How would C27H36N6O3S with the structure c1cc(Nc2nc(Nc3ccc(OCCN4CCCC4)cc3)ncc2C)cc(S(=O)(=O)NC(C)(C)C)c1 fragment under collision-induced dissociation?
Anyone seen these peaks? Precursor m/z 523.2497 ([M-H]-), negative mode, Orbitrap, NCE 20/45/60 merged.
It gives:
63.9618 4; 132.0324 27; 133.0403 3; 136.0434 5; 230.1288 5; 287.0916 3; 288.1010 3; 289.1082 11; 290.1162 32; 305.1397 7; 346.1652 4; 353.0688 5; 410.1276 15; 424.1431 11; 425.1506 68; 523.2475 100
